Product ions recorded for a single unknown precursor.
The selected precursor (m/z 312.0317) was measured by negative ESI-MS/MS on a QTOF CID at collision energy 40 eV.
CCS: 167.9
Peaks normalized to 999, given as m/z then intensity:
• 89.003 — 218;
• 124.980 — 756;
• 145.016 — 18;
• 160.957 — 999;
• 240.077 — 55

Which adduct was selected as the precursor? [M-H]-. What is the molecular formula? C13H13Cl2N3O2. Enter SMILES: Cn1cc(CCNC(=O)c2c(O)cc(Cl)cc2Cl)cn1.
